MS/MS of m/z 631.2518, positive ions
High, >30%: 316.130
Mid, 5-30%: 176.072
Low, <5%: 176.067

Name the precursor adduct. [2M+H]+. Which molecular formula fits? C16H17N3O4. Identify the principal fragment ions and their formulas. 316.130 C16H18N3O4+, 176.072 C10H10NO2+. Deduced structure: CC(NC(=O)NCc1ccco1)c1ccc2c(c1)NC(=O)CO2. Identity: 3-[(furan-2-yl)methyl]-1-[1-(3-oxo-3,4-dihydro-2H-1,4-benzoxazin-6-yl)ethyl]urea. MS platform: Bruker timsTOF Pro 2. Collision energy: 20 eV. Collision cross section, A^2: 234.1.
